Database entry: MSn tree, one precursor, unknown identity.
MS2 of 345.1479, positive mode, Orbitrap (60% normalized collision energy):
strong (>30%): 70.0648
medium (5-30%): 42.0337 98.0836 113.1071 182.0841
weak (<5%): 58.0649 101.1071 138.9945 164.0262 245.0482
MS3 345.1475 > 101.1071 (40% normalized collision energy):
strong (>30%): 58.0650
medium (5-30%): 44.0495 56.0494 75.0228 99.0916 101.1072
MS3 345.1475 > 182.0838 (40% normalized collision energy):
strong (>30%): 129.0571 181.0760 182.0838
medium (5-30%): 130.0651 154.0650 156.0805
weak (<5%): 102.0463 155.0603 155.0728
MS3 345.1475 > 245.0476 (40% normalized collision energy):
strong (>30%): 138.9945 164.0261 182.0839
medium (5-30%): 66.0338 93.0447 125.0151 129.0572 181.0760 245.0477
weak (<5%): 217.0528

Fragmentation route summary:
C18H22ClN4O+ -(C13H9ClN2O)-> C5H13N2+
C18H22ClN4O+ -(C6H12ClN2O)-> C12H10N2+
C18H22ClN4O+ -(C5H12N2)-> C13H10ClN2O+
Question: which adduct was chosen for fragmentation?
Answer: [M+H]+
Question: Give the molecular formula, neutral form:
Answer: C18H21ClN4O
Question: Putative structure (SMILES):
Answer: CN1CCN(CC(C#N)Cc2cc(-c3ccccc3Cl)on2)CC1
